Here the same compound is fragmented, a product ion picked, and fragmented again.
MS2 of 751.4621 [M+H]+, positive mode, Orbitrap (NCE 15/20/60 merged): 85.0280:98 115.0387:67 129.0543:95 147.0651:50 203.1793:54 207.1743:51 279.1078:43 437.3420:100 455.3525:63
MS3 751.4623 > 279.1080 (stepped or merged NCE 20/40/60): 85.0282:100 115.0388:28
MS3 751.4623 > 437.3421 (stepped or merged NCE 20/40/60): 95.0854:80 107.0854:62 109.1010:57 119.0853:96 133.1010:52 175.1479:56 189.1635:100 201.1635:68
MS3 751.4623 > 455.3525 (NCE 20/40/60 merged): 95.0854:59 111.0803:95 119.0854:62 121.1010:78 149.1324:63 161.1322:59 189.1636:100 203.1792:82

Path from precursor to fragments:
C41H67O12+ -(C30H48O4)-> C11H19O8+
C41H67O12+ -(C11H22O10)-> C30H45O2+
C41H67O12+ -(C11H20O9)-> C30H47O3+
Q: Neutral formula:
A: C41H66O12
Q: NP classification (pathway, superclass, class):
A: Terpenoids > Triterpenoids
Q: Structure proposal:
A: CC1OC(OC2C(OC3CCC4(C)C(CCC5(C)C4CC=C4C6CC(C)(C)CCC6(C(=O)O)CCC45C)C3(C)CO)OCC(O)C2O)C(O)C(O)C1O
Q: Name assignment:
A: alpha-Hederin
